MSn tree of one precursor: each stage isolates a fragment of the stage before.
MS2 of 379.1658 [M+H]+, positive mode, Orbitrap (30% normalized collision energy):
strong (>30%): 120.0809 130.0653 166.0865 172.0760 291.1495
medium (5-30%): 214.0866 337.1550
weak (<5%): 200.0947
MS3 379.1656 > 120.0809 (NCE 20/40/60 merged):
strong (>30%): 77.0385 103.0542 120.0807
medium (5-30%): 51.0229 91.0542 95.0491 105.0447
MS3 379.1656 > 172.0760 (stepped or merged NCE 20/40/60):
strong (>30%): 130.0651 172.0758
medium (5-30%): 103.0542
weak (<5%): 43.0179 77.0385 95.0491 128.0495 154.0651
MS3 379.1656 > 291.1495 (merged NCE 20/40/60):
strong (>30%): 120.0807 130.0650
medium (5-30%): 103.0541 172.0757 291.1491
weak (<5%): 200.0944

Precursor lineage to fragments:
C22H23N2O4+ -(C14H13NO4)-> C8H10N+
C22H23N2O4+ -(C11H13NO3)-> C11H10NO+
C22H23N2O4+ -(C3H4O3)-> C19H19N2O+
Question: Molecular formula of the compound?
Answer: C22H22N2O4
Question: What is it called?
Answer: EiM08-13451
Question: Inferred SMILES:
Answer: CC(=O)c1cn(CCC(=O)NC(Cc2ccccc2)C(=O)O)c2ccccc12
